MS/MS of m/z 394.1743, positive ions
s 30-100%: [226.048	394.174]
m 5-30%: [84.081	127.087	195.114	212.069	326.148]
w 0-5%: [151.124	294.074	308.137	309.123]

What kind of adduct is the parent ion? [M+H]+
Formula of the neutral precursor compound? C20H22F3N3O2
Key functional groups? amide; benzene ring; indole; piperidine; trifluoromethyl
Proposed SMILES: Cn1c(C(=O)N2CCC(NC(=O)C3CC3)CC2)cc2cc(C(F)(F)F)ccc21
Putative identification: N-{1-[1-methyl-5-(trifluoromethyl)-1H-indole-2-carbonyl]piperidin-4-yl}cyclopropanecarboxamide
Instrument: Bruker timsTOF Pro 2
Energy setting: 20 eV
Collision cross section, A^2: 193.5
